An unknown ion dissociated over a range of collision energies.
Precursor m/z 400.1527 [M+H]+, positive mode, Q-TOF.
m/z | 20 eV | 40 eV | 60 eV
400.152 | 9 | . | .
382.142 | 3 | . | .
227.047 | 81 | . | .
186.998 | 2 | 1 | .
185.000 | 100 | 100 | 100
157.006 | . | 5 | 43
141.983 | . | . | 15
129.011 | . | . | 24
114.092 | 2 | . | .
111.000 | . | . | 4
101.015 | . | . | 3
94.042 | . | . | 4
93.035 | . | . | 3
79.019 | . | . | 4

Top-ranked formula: C19H26ClNO6
What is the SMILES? C1CC(N(CCC(=O)O)C(=O)c2cc(Cl)c(OC(C)C)c(OC)c2)CCO1
